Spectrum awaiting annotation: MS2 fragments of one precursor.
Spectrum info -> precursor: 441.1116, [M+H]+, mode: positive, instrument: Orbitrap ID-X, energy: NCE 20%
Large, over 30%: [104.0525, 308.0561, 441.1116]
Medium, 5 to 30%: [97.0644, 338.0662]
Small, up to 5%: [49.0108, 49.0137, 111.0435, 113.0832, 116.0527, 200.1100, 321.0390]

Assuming [M+H]+, what neutral mass results? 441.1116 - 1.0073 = 440.1043 Da.
158 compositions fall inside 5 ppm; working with C17H23F3N2O4S2 (-1.8 ppm; RDBE 6).
Diagnostic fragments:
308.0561 C12H13F3NO3S+, loss of C5H11NOS
113.0832 C6H11NO+, loss of C11H13F3NO3S2
104.0525 C4H10NS+, loss of C13H14F3NO4S
97.0644 C6H9O+, loss of C11H15F3N2O3S2
Which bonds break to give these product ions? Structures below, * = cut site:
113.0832 *NCC1(*)CCOCC1
104.0525 *N1CCSCC1
97.0644 *CC1(*)CCOCC1
Structure: O=S(=O)(NCC1(N2CCSCC2)CCOCC1)c1ccccc1OC(F)(F)F (C17H23F3N2O4S2).
